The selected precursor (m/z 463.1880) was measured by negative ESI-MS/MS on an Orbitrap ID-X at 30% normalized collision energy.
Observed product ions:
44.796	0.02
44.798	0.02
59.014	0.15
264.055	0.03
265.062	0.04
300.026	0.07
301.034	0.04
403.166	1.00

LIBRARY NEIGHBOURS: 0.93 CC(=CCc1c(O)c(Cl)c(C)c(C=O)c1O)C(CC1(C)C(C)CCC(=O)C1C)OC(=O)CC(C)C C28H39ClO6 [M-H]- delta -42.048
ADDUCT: [M-H]-
CANDIDATE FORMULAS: C19H33F4O6P (+0.4 ppm), C16H37N2O9PS (-1.0 ppm), C10H27F6N10O2P (-1.6 ppm), C25H33ClO6 (-2.8 ppm), C18H31F2N6O2PS (+3.9 ppm); 124 CHNOPSFCl formulas within 5 ppm
FORMULA: C25H33ClO6
CLASS: Carbonyl compounds
SMILES: CC(=O)OC(CC1(C)C(C)CCC(=O)C1C)C(C)=CCc1c(O)c(Cl)c(C)c(C=O)c1O
REPORTED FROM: Neonectria coccinea, Nectria selenosporii
